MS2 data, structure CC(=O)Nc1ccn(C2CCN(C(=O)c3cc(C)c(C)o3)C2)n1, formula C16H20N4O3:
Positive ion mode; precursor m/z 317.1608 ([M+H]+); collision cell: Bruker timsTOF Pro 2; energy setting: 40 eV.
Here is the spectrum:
strong (>30%): 123.045 [C7H7O2+]
medium (5-30%): 108.056 [C5H6N3+] 136.087 [C7H10N3+] 179.093 [C8H11N4O+]
weak (<5%): 96.045 [C5H6NO+] 151.062 192.102 [C11H14NO2+]
Collision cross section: 169.5
